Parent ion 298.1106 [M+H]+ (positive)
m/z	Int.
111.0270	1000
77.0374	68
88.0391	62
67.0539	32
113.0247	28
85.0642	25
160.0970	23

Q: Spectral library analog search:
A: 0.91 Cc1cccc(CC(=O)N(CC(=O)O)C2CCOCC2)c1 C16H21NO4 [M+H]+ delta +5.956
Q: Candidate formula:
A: C14H19NO4S
Q: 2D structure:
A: CC(C(=O)N(CC(=O)O)C1CCOCC1)c1cccs1
Q: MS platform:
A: Bruker timsTOF Pro 2
Q: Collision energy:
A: 40 eV
Q: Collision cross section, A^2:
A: 163.6
